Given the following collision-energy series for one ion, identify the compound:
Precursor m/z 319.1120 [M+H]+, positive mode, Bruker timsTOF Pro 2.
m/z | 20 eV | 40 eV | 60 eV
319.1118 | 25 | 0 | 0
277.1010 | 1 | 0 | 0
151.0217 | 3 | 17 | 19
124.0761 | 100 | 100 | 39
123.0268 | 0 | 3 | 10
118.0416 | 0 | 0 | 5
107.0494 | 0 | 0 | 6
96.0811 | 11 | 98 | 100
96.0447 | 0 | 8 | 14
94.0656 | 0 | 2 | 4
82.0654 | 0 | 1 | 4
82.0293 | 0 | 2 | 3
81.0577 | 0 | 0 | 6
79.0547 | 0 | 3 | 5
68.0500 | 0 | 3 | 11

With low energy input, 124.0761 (C7H10NO+) is the prominent product ion; with high energy input, 96.0811 (C6H10N+) is.
FORMULA: C16H18N2O3S
SMILES: O=C(NC1CC(=O)N(C2CC2)C1)C1CSc2ccccc2O1
